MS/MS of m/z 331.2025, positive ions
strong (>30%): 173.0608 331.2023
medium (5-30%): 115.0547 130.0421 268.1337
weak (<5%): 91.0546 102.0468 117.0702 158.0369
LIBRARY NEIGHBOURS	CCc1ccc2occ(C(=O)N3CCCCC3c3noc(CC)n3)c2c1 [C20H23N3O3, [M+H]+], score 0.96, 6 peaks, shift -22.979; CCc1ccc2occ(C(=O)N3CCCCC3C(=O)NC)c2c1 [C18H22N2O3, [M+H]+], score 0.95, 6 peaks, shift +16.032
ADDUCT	[M+H]+
FORMULA	C19H26N2O3
DIAGNOSTIC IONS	91.0546 = benzyl/tropylium
SMILES	CCc1ccc2occ(C(=O)N3CCCC(O)(CN(C)C)C3)c2c1
INSTRUMENT	Bruker timsTOF Pro 2
COLLISION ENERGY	stepped 20/40/60 eV
CCS	181.5
